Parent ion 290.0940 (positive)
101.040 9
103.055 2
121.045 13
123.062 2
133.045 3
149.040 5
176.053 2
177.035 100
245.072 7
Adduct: [M+H]+
Candidate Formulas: C14H12FN3O3 (+1.6 ppm), C10H11N9S (+3.2 ppm), C11H16ClF4NO (+3.7 ppm), C9H21ClFN3S2 (+6.2 ppm), C8H21Cl2N5S (-9.5 ppm); 42 CHNOPSFCl formulas within 10 ppm
Formula: C14H12FN3O3
Fragments: 177.035 C10H6FO2+; 149.040 C9H6FO+; 121.045 C8H6F+
Smiles: CCc1nonc1NC(=O)c1oc2ccc(F)cc2c1C
Name: N-(4-ethyl-1,2,5-oxadiazol-3-yl)-5-fluoro-3-methyl-1-benzofuran-2-carboxamide
Instrument: Bruker timsTOF Pro 2
Collision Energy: 40 eV
Ccs: 161.9
